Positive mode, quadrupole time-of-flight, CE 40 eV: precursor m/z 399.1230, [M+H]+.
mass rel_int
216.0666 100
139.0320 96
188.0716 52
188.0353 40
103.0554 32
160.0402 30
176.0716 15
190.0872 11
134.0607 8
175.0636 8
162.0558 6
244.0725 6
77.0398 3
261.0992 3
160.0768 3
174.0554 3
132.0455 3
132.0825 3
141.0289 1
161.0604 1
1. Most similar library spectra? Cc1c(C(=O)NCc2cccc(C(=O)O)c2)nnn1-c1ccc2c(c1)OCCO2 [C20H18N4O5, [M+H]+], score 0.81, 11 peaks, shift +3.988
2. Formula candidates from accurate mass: C14H24Cl2F4N2O2 (+1.6 ppm), C20H19ClN4O3 (+2.9 ppm), C19H19N4O4P (+3.3 ppm), C12H24FN6O2PS2 (+8.4 ppm); 184 CHNOPSFCl formulas within 10 ppm
3. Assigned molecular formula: C20H19ClN4O3
4. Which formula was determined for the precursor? C20H20ClN4O3+
5. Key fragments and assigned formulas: 139.0320 C8H8Cl+, 134.0607 C8H8NO+, 103.0554 C8H7+
6. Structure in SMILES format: c1c(-n2nnc(C(=O)NC(C)c3ccccc3Cl)c2C)ccc2c1OCCO2
7. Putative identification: N-[(1S)-1-(2-chlorophenyl)ethyl]-1-(2,3-dihydro-1,4-benzodioxin-6-yl)-5-methyl-1H-1,2,3-triazole-4-carboxamide
